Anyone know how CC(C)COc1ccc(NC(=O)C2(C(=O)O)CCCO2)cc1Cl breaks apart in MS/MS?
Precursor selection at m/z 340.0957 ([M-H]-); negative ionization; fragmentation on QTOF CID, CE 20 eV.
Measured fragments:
268.073 100
211.000 13
97.029 7
Collision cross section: 188.9
